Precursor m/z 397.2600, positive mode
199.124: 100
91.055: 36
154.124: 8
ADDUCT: [M+H]+
FORMULA: C23H32N4O2
PRECURSOR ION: C23H33N4O2+
FRAGMENTS: 199.124 C13H15N2+, 154.124 C9H16NO+, 91.055 C7H7+
SMILES: Cc1nn(Cc2ccccc2)c(C)c1CNC(=O)C1COCCN1C1CCCC1
INSTRUMENT: Bruker timsTOF Pro 2
COLLISION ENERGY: 40 eV
CCS: 196.9
